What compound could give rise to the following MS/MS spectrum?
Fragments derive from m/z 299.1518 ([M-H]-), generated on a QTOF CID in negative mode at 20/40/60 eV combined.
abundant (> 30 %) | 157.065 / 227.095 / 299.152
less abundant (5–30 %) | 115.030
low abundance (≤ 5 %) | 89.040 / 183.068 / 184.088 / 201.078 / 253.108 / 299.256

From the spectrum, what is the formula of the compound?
C16H20N4O2
Structure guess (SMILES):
CCOC1CC(NC(=O)c2ccc(-c3nnc(C)[nH]3)cc2)C1
Structure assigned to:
4-(5-methyl-4H-1,2,4-triazol-3-yl)-N-[(1s,3s)-3-ethoxycyclobutyl]benzamide
